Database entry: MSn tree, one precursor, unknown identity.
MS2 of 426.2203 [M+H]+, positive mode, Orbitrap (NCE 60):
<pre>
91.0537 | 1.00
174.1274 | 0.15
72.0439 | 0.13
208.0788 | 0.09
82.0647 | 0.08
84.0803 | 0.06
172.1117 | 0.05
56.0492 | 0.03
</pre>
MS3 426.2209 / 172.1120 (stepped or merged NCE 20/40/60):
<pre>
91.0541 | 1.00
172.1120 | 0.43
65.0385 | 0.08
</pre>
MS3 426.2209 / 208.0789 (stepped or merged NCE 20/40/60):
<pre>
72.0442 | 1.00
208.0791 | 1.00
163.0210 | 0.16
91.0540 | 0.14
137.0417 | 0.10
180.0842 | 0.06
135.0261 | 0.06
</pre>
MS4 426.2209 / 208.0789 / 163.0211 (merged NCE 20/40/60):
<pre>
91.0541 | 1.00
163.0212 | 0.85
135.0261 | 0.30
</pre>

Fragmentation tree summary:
C24H32N3O2S+, minus C12H18N2O2S gives C12H14N+
C24H32N3O2S+, minus C13H18N2O gives C11H14NOS+, minus C2H7N gives C9H7OS+
FORMULA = C24H31N3O2S
NAME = N5-(1-BENZYLPIPERIDIN-4-YL)-N2,N2-DIMETHYL-4,5,6,7-TETRAHYDRO-1-BENZOTHIOPHENE-2,5-DICARBOXAMIDE
SMILES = CN(C)C(=O)c1cc2c(s1)CCC(C(=O)NC1CCN(Cc3ccccc3)CC1)C2
